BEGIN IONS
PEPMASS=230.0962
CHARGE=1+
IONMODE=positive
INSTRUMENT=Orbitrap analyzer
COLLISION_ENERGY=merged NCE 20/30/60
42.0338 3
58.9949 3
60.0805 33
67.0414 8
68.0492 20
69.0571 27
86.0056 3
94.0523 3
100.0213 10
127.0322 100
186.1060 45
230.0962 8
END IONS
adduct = [M]+
precursor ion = C9H16N3O2S+
diagnostic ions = 60.0805 = protonated trimethylamine
formula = C9H16N3O2S+
class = Amino acids, peptides, and analogues
np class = Alkaloids / Histidine alkaloids
groups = carboxylic acid, quaternary ammonium, imidazole
smiles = C[N+](C)(C)C(Cc1c[nH]c(=S)[nH]1)C(=O)O
name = trimethyl-[(2S)-1-oxidanyl-1-oxidanylidene-3-(2-sulfanylidene-1,3-dihydroimidazol-4-yl)propan-2-yl]azanium
